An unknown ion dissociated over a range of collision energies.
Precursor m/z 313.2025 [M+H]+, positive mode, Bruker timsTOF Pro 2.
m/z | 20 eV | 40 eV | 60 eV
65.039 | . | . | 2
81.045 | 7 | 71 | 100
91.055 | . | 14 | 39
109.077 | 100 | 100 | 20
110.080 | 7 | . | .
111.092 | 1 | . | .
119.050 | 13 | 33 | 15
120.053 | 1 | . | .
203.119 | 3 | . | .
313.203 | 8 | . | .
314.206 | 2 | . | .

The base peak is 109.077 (C6H9N2+) when the collision energy is low and 81.045 (C4H5N2+) when it is high.
1. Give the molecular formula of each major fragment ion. 119.050 C8H7O+; 109.077 C6H9N2+; 91.055 C7H7+; 81.045 C4H5N2+
2. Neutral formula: C18H24N4O
3. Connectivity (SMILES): c1cc(CN2CCN(C(=O)c3ccc(C)cc3)CC2)n(CC)n1
4. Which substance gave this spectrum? 1-[(1-ethyl-1H-pyrazol-5-yl)methyl]-4-(4-methylbenzoyl)piperazine
